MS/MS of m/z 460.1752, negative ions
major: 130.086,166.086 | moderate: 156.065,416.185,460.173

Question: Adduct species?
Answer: [M-H]-
Question: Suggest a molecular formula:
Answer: C27H27NO6
Question: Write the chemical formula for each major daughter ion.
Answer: 416.185 C26H26NO4-; 156.065 C7H10NO3-; 130.086 C6H12NO2-
Question: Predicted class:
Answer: Organoheterocyclic compounds / Benzofurans
Question: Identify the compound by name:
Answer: EiM07-29288
Question: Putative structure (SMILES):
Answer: Cc1oc2cc3oc(=O)c(CC(=O)NC(CC(C)C)C(=O)O)c(C)c3cc2c1-c1ccccc1
Question: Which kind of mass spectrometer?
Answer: Orbitrap ID-X
Question: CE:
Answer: NCE 20%
